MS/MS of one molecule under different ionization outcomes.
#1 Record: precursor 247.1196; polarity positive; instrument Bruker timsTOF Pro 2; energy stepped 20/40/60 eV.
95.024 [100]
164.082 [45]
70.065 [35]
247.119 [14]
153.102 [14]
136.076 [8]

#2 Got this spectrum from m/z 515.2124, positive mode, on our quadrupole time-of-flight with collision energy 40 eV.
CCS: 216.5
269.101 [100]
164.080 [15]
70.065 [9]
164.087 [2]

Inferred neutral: 246.1123 from 247.1196 as [M+H]+, 246.1116 from 515.2124 as [2M+Na]+
1. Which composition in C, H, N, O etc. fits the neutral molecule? C12H14N4O2
2. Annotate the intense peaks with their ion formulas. from the [M+H]+ precursor, 164.082 C8H10N3O+; 153.102 C8H13N2O+; 136.076 C8H10NO+; 95.024 C4H3N2O+; 70.065 C4H8N+
3. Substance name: 5-methyl-3-[1-(1H-pyrazole-3-carbonyl)pyrrolidin-2-yl]-1,2-oxazole
4. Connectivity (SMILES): Cc1cc(C2CCCN2C(=O)c2cc[nH]n2)no1
